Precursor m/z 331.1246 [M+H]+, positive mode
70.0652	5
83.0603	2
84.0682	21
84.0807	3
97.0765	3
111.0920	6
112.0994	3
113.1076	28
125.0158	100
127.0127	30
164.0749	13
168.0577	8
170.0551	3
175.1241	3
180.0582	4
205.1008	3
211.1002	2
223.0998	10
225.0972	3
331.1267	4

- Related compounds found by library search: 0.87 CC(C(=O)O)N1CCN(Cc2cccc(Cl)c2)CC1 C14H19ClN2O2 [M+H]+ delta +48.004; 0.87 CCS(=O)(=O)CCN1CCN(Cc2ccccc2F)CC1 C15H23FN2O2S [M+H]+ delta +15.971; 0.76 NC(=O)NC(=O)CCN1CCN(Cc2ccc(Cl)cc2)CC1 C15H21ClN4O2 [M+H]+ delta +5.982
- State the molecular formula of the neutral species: C15H23ClN2O2S
- Label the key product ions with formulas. 223.0998 C12H16ClN2+, 168.0577 C9H11ClN+, 164.0749 C6H14NO2S+, 125.0158 C7H6Cl+, 113.1076 C6H13N2+, 111.0920 C6H11N2+, 84.0682 C4H8N2+, 70.0652 C4H8N+
- Informative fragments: 125.0158 = chlorobenzyl
- Structure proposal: N1(CCS(=O)(=O)CC)CCN(Cc2ccccc2Cl)CC1
- Instrument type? Bruker timsTOF Pro 2
- CE: 40 eV
- Collision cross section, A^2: 169.3
